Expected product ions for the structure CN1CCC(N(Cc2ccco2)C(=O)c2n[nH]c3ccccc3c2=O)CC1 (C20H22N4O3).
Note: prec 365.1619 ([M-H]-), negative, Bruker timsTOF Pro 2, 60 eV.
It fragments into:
94.029 165 C5H4NO-
96.044 39 C5H6NO-
115.029 126 C7H3N2-
116.038 245
117.045 231 C7H5N2-
145.041 999 C8H5N2O-
158.049 45
184.051 49 C10H6N3O-
193.134 113 C11H17N2O-
220.052 43 C13H6N3O-
222.067 37 C13H8N3O-
248.047 36 C14H6N3O2-
